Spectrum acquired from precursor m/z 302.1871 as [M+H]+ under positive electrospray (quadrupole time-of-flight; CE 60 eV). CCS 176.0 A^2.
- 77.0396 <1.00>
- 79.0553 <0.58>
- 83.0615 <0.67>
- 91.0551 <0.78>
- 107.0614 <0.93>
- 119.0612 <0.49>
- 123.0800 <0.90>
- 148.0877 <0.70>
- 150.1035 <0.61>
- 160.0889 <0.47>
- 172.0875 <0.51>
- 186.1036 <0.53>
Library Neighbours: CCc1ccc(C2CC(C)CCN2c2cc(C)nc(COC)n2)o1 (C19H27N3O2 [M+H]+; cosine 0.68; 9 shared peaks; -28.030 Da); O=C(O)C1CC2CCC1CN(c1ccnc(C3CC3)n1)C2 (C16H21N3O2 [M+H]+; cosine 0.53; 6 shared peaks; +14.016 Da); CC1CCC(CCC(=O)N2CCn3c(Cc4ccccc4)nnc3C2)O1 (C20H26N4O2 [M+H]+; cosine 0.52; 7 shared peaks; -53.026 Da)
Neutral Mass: 301.1790
Candidate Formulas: C17H23N3O2 (+2.6 ppm), C10H20FN9O (+7.8 ppm), C12H21F2N7 (-9.4 ppm); 15 CHNOPSFCl formulas within 10 ppm
Formula: C17H23N3O2
Fragments: 148.0877 C8H10N3+, 123.0800 C8H11O+, 107.0614 C6H7N2+, 91.0551 C7H7+, 77.0396 C6H5+
Smiles: c1(C2CCCCN2c2cc(C)nc(COCC)n2)ccco1
Name: 2-(ethoxymethyl)-4-[2-(furan-2-yl)piperidin-1-yl]-6-methylpyrimidine
